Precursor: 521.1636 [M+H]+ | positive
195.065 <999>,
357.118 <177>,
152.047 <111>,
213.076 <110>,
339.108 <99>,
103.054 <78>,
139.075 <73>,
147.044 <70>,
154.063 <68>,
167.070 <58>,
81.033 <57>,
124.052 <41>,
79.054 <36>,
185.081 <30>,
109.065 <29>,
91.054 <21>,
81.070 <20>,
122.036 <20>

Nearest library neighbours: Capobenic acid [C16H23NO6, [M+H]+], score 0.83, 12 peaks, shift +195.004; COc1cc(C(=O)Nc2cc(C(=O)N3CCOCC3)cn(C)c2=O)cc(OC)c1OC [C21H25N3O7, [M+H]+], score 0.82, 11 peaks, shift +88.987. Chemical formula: C25H28O12. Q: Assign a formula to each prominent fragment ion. 357.118 C16H21O9+, 195.065 C10H11O4+, 152.047 C8H8O3+. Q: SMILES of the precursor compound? COc1cc(C(=O)OCC2OC(Oc3ccccc3C=CC(=O)O)C(O)C(O)C2O)cc(OC)c1OC. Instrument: Orbitrap ID-X. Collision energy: stepped or merged NCE 15/20/60.
